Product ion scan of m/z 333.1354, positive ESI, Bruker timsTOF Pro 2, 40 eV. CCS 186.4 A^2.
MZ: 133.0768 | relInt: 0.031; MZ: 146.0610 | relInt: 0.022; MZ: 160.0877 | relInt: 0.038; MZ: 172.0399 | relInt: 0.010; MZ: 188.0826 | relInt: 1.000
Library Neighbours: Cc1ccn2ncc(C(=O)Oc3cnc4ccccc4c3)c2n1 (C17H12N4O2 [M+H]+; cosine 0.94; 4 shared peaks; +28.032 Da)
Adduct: [M+H]+
Neutral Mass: 332.1273
Formula: C19H16N4O2
Smiles: Cc1cc(C)n2nc(C)c(C(=O)Oc3ccc4ccncc4c3)c2n1
